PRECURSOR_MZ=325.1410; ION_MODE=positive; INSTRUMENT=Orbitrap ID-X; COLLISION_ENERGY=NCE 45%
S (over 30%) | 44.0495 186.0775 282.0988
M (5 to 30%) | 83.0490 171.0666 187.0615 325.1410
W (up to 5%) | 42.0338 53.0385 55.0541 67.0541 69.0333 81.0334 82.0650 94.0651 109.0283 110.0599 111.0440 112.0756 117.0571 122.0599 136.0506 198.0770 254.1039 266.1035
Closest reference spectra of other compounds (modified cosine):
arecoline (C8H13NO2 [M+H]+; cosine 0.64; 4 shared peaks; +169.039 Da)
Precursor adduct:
[M+H]+
What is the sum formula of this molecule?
C16H16N6O2
Calculated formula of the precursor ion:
C16H17N6O2+
Write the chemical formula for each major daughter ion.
282.0988 C14H12N5O2+; 254.1039 C13H12N5O+; 186.0775 C9H8N5+; 83.0490 C5H7O+; 82.0650 C5H8N+; 69.0333 C4H5O+; 44.0495 C2H6N+; 42.0338 C2H4N+
What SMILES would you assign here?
c1cnn(-c2cc(-c3noc(C45CNCC4COC5)n3)ccn2)c1
